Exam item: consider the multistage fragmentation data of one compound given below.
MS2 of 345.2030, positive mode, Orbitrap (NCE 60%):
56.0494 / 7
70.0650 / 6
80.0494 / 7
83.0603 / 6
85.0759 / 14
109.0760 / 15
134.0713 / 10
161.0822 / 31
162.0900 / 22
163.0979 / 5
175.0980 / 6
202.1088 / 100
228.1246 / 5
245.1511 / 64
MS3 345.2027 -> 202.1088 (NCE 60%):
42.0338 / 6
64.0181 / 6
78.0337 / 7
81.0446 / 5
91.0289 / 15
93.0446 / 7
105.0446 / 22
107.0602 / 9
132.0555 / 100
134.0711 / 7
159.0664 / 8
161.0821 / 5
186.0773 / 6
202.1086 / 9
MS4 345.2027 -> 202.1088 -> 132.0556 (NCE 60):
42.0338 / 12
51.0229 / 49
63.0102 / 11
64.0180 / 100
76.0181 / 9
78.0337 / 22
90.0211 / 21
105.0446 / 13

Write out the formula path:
C17H25N6O2+ -(C7H13NO2)-> C10H12N5+ -(C3H6N2)-> C7H6N3+
Q: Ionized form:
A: [M+H]+
Q: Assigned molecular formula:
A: C17H24N6O2
Q: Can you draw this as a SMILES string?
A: Cn1cc(-c2cncc(N3CCN(C(=O)OC(C)(C)C)CC3)n2)cn1
